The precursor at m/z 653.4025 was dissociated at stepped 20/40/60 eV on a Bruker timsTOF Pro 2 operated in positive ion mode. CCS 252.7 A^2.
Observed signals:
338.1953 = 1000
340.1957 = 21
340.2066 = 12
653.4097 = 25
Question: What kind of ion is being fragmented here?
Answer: [2M+Na]+
Question: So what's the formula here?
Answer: C17H25N5O
Question: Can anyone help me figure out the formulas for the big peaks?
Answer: 338.1953 C17H25N5NaO+
